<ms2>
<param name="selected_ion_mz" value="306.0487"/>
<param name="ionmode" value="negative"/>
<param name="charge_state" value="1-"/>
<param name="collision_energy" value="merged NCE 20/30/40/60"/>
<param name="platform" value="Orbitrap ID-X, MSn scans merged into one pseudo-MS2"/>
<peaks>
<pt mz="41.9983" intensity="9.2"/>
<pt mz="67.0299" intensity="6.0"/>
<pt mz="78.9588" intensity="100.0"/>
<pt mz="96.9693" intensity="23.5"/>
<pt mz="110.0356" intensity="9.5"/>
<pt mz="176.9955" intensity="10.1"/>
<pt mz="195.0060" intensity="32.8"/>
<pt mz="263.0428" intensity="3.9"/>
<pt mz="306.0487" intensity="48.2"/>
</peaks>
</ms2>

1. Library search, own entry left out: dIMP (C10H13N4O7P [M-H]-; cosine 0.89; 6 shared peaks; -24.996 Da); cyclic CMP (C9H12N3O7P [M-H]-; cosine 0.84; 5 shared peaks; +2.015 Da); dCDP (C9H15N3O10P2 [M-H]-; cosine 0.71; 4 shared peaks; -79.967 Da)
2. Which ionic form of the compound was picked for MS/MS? [M-H]-
3. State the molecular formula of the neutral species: C9H14N3O7P
4. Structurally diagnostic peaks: 96.9693 = dihydrogen phosphate; 78.9588 = metaphosphate; 41.9983 = cyanate
5. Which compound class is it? Nucleosides, nucleotides, and analogues > Pyrimidine nucleotides
6. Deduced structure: c1cn(C2CC(O)C(COP(=O)(O)O)O2)c(=O)nc1N
7. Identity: [(2R,3S,5R)-3-hydroxy-5-(2-hydroxy-4-iminopyrimidin-1-yl)oxolan-2-yl]methyl dihydrogen phosphate
8. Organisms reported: Escherichia coli
